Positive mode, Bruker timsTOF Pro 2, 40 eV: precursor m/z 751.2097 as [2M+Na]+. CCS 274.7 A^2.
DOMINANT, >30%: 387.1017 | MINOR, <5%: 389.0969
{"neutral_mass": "364.1106", "formula": "C18H16N6OS", "rdbe": "14"}
